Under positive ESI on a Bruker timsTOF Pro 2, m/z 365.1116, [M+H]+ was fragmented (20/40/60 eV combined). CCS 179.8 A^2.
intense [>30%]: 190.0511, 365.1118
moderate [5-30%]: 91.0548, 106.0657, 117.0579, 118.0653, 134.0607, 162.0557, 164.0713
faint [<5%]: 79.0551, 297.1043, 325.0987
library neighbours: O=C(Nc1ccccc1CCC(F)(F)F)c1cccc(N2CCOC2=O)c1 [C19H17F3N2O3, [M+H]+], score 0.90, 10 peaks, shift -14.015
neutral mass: 364.1035
formula: C18H15F3N2O3
fragments: 325.0987 C18H14FN2O3+, 190.0511 C10H8NO3+, 118.0653 C8H8N+
smiles: O=C(Nc1ccccc1CC(F)(F)F)c1cccc(N2CCOC2=O)c1
